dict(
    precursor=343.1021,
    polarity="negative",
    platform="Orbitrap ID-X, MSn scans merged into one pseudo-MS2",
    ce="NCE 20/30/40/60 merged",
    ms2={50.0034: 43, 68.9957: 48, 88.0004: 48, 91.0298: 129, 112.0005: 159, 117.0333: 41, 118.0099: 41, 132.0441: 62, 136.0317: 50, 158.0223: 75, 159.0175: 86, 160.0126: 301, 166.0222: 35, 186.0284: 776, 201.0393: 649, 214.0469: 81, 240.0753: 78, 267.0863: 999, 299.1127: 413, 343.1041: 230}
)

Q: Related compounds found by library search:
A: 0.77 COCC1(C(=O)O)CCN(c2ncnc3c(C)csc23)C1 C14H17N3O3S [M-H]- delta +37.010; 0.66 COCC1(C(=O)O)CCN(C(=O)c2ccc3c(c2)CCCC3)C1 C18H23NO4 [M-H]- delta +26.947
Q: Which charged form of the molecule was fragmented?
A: [M-H]-
Q: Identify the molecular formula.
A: C14H15F3N4O3
Q: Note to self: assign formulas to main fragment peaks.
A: 299.1127 C13H14F3N4O-, 267.0863 C12H10F3N4-, 240.0753 C11H9F3N3-, 201.0393 C7H4F3N4-, 186.0284 C7H3F3N3-
Q: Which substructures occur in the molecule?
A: carboxylic acid, methoxy, pyrrolidine, pyrazole, trifluoromethyl
Q: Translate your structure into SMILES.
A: COCC1(C(=O)O)CCN(c2nccn3nc(C(F)(F)F)cc23)C1
